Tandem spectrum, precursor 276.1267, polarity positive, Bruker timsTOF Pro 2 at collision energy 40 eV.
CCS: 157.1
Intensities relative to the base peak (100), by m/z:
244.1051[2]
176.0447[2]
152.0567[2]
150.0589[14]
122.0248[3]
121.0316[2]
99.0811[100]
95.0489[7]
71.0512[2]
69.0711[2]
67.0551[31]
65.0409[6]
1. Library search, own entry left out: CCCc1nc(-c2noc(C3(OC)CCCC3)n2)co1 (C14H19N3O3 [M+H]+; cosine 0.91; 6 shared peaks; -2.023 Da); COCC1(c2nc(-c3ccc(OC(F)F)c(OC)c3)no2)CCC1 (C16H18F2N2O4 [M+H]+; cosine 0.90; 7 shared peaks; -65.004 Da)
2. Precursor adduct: [M+H]+
3. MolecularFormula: C12H21NO4S
4. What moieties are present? amide, sulfone, methoxy
5. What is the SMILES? N1(C(=O)C2(COC)CCC2)CCCS(=O)(=O)CC1
6. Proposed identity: 4-[1-(methoxymethyl)cyclobutanecarbonyl]-1lambda6,4-thiazepane-1,1-dione
